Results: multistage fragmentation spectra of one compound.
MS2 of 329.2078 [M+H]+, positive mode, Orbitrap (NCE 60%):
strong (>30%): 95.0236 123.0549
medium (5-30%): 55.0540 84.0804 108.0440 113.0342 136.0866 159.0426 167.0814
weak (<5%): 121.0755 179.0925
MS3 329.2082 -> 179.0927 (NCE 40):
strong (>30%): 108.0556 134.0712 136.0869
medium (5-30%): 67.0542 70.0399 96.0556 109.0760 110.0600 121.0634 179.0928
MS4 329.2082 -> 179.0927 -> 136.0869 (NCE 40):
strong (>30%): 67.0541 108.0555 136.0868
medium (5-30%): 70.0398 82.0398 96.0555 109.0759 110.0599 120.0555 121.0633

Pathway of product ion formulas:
C17H25N6O+ -(C9H14N2)-> C8H11N4O+ -(CHNO)-> C7H10N3+
1. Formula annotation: C17H24N6O
2. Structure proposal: CCn1nccc1C(=O)N1CCCCC1c1nncn1CC1CC1
3. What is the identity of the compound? 2-[4-(CYCLOPROPYLMETHYL)-4H-1,2,4-TRIAZOL-3-YL]-1-(1-ETHYL-1H-PYRAZOLE-5-CARBONYL)PIPERIDINE
